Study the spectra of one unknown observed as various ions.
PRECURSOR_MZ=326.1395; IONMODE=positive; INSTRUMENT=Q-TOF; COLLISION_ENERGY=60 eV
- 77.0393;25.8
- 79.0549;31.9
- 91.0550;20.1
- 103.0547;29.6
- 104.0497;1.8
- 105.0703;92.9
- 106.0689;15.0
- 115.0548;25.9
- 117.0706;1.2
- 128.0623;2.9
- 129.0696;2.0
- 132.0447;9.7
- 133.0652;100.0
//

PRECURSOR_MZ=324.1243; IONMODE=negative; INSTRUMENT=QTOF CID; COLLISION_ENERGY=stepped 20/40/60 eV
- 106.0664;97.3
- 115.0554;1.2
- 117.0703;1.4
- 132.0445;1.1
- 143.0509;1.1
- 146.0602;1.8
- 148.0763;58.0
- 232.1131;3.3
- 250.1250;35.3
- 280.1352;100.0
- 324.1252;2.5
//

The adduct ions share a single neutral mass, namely 325.1322 from 326.1395 as [M+H]+; 325.1316 from 324.1243 as [M-H]-.
{"formula": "C19H19NO4", "fragments": "from the [M+H]+ precursor, 133.0652 C9H9O+, 115.0548 C9H7+, 105.0703 C8H9+, 103.0547 C8H7+, 79.0549 C6H7+", "smiles": "O=C(O)Cc1ccccc1NC(=O)CC1OCCc2ccccc21"}
